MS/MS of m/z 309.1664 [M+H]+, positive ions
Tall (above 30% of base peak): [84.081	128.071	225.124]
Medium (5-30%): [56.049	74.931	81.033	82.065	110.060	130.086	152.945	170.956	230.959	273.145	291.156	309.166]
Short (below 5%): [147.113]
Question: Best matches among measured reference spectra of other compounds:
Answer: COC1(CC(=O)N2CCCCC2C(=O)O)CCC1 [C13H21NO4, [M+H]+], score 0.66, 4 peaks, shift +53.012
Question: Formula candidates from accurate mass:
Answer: C13H20N6O3 (-1.8 ppm), C8H20F4N6O2 (+2.4 ppm), C12H24N2O7 (+2.5 ppm), C15H23F3O3 (-2.6 ppm), C21H21FO (+4.8 ppm); 12 CHNOPSFCl formulas within 5 ppm
Question: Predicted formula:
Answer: C12H24N2O7
Question: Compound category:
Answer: Carboxylic acids and derivatives / Amino acids, peptides, and analogues
Question: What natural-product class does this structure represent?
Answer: Carbohydrates / Aminosugars and aminoglycosides
Question: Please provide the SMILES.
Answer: NC(CCCCNCC(=O)C(O)C(O)C(O)CO)C(=O)O
Question: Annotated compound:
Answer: fructosyl-lysine
Question: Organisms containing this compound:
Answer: Escherichia coli
Question: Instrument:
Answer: Orbitrap ID-X
Question: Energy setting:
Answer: merged NCE 20/30/60
